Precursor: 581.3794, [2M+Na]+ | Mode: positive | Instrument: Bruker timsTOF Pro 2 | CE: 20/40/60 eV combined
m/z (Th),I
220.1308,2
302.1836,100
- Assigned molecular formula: C15H25N3O2
- formula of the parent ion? C30H50N6NaO4+
- Please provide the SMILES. Cc1cnn(CCC(=O)N(C(C)C)C2CCOCC2)c1
